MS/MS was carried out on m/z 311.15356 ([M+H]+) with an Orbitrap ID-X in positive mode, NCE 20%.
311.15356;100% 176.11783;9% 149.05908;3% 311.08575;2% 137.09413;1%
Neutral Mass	310.1470
Formula	C22H18N2
